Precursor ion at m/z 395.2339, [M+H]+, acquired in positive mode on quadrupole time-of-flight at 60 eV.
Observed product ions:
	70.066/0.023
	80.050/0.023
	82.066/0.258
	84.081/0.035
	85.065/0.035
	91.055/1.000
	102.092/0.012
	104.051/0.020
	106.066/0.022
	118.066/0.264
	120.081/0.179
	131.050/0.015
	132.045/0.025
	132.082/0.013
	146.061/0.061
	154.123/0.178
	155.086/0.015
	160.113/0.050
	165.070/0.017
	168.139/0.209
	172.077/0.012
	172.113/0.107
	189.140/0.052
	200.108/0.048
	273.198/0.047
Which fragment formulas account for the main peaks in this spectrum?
168.139 C10H18NO+, 120.081 C8H10N+, 118.066 C8H8N+, 91.055 C7H7+, 82.066 C5H8N+
State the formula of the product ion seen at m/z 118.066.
C8H8N+
From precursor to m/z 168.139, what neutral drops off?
C14H13NO2
Diagnostic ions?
91.055 = benzyl/tropylium
Identify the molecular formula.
C24H30N2O3
What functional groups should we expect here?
amide, benzene ring, piperidine
SMILES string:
CCCCC(=O)NC1CCN(C(=O)C(Oc2ccccc2)c2ccccc2)CC1
